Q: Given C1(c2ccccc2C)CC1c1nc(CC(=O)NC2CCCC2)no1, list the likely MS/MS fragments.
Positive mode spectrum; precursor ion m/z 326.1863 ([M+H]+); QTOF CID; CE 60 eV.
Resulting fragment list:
[91.0549, 46] [C7H7+] [115.0547, 71] [C9H7+] [116.0620, 43] [C9H8+] [128.0622, 41] [129.0696, 31] [C10H9+] [131.0854, 49] [C10H11+] [141.0703, 82] [144.0573, 100] [C8H6N3+]
